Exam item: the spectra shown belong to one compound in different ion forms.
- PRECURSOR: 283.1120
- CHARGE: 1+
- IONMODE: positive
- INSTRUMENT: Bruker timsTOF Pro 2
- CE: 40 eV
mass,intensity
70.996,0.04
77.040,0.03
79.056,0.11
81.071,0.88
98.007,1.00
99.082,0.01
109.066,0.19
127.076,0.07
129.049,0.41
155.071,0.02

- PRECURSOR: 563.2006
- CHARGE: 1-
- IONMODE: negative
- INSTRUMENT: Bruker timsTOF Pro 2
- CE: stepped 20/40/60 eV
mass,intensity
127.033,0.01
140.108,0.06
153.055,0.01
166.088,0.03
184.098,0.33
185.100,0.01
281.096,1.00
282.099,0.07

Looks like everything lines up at 282.1047 from 283.1120 as [M+H]+; 282.1039 from 563.2006 as [2M-H]- neutral.
- So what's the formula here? C13H18N2O3S
- Formula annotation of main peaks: from the [2M-H]- precursor, 281.096 C13H17N2O3S-, 184.098 C9H14NO3-, 140.108 C8H14NO-
- Best-matching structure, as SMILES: CN(Cc1cscn1)C(=O)C1CCCC(C(=O)O)C1
